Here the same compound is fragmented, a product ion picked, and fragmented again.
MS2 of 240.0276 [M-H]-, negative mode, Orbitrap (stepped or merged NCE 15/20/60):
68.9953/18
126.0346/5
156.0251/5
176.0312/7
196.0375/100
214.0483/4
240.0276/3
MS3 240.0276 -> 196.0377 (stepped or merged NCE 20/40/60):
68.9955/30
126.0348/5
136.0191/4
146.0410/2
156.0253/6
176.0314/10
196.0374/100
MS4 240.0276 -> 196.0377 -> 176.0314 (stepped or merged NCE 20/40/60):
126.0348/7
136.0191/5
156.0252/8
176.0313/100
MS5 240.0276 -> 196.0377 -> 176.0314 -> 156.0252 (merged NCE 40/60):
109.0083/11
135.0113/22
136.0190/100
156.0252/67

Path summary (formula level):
C11H5F3NO2- -(CO2)-> C10H5F3N- -(FH)-> C10H4F2N- -(FH)-> C10H3FN-
formula	C11H6F3NO2
smiles	O=C(O)c1cnc2ccccc2c1C(F)(F)F
name	4-(trifluoromethyl)quinoline-3-carboxylic Acid
